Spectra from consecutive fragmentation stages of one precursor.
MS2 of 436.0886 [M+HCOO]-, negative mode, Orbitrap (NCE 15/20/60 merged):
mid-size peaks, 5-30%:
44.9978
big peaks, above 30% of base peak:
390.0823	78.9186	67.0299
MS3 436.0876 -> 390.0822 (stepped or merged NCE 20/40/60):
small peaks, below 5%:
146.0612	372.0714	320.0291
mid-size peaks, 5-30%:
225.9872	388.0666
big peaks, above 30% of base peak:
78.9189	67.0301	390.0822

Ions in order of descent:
C19H23BrN3O4- -(CH2O2)-> C18H21BrN3O2-
formula: C18H22BrN3O2
smiles: O=C(CCc1cccc(Br)c1)NC1CC(Cn2ccnc2)CC1O
